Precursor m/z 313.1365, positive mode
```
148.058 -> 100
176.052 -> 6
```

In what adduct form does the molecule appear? [M+H]+
Possible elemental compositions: C15H18F2N2O3 (+2.2 ppm), C20H21ClO (+3.6 ppm), C23H17F (-7.1 ppm), C13H18ClFN6 (+8.6 ppm), C13H17F5N2O (+10.0 ppm); 40 CHNOPSFCl formulas within 10 ppm
What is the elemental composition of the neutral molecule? C15H18F2N2O3
Peak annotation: 176.052 C7H8F2NO2+, 148.058 C6H8F2NO+
Which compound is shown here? 1-(2,2-difluoroacetyl)-N-(2-methoxy-5-methylphenyl)pyrrolidine-2-carboxamide
Annotated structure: COc1ccc(C)cc1NC(=O)C1CCCN1C(=O)C(F)F
Instrument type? Bruker timsTOF Pro 2
Energy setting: 20 eV
CCS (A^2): 168.6
